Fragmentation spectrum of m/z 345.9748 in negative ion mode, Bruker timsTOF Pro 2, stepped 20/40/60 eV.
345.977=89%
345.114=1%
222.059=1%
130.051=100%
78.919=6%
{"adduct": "[M-H]-", "formula": "C12H14BrNO4S", "smiles": "O=C(O)C1CN(C(=O)CCc2cc(Br)cs2)CCO1"}
